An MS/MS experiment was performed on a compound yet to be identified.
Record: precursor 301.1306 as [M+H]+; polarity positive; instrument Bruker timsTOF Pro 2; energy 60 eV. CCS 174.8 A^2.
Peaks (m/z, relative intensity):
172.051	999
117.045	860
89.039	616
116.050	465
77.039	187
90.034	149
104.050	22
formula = C15H16N4O3
smiles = O=C(CNC(=O)c1cnn(-c2ccccc2)n1)OCC1CC1
